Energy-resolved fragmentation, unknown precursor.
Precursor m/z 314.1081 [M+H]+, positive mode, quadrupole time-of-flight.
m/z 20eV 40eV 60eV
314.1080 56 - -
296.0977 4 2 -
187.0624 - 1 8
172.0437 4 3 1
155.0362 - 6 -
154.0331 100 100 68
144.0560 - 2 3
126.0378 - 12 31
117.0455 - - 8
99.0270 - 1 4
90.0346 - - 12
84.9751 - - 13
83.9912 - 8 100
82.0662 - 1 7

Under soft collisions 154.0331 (C7H8NOS+) leads; under hard collisions 83.9912 (C3H2NS+) leads.
- Dominant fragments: 154.0331 C7H8NOS+, 126.0378 C6H8NS+, 90.0346 C6H4N+, 83.9912 C3H2NS+
- Composition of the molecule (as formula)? C15H15N5OS
- Which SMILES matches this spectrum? CC(C)c1nc(C(=O)Nc2cccc(-c3nnc[nH]3)c2)cs1
